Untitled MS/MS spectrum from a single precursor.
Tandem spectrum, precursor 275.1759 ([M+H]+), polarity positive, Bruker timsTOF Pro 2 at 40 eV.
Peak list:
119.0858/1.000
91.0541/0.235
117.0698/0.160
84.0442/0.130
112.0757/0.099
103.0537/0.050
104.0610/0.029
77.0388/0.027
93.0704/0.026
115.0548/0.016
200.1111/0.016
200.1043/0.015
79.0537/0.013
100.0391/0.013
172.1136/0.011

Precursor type [M+H]+; M(neutral) = 275.1759 - 1.0073 = 274.1686 Da.
Candidate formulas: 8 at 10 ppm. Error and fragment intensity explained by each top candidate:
C9H22N8S -0.7 ppm, 71%
C16H22N2O2 +1.8 ppm, 96%
C9H19FN8O +7.4 ppm, 87%
best_formula=C16H22N2O2 ppm_error=+1.8 rdbe=7
Fragment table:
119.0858 C9H11+, loss of C7H12N2O2
117.0698 C9H9+, loss of C7H14N2O2
112.0757 C6H10NO+, loss of C10H13NO
103.0537 C8H7+, loss of C8H16N2O2
91.0541 C7H7+, loss of C9H16N2O2; benzyl/tropylium
84.0442 C4H6NO+, loss of C12H17NO
Cleavage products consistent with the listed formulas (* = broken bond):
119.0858 *CCc1cccc(C)c1
117.0698 *CCc1cccc(C)c1
112.0757 *C1CC(=O)N(CC)C1
103.0537 *Cc1cccc(C)c1
The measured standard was 1-ethyl-N-[2-(3-methylphenyl)ethyl]-5-oxopyrrolidine-3-carboxamide (C16H22N2O2), SMILES CCN1CC(C(=O)NCCc2cccc(C)c2)CC1=O.
